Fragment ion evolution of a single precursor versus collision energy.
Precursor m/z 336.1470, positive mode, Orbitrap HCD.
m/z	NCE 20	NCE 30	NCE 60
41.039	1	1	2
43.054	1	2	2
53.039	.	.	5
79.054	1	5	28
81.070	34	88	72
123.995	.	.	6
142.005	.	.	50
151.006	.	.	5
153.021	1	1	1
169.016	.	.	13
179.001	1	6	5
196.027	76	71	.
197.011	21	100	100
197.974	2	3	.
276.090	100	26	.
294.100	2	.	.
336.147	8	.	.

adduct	[M+H]+
fragments	276.090 C14H15ClN3O+; 196.027 C8H7ClN3O+; 81.070 C6H9+; 79.054 C6H7+
formula	C17H22ClN3O2
smiles	C(C)(C)OC1CCC(NC(=O)c2ncc3cc(Cl)ccn23)CC1
